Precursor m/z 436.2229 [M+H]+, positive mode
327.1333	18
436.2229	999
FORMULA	C25H29N3O4
SMILES	COc1ccc(Nc2cc(C(=O)N3CCCC(C)C3)nc3cc(OC)c(OC)cc23)cc1
NAME	6,7-DIMETHOXY-N-(4-METHOXYPHENYL)-2-(3-METHYLPIPERIDINE-1-CARBONYL)QUINOLIN-4-AMINE
INSTRUMENT	Orbitrap ID-X
COLLISION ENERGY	20% (normalized)
